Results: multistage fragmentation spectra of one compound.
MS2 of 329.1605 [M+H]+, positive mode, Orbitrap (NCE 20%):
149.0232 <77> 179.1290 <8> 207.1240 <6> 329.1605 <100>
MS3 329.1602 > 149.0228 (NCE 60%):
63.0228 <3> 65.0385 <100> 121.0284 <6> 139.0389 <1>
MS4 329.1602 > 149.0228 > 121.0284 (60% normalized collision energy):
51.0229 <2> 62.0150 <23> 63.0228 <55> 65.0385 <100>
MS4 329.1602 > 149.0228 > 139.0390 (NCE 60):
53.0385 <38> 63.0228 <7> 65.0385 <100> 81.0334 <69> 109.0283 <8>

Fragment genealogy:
C17H21N4O3+ -(C9H16N4)-> C8H5O3+ -(CO)-> C7H5O2+
Which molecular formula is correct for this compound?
C17H20N4O3
Propose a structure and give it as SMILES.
CCn1cnnc1C1CCN(C(=O)c2ccc3c(c2)OCO3)CC1
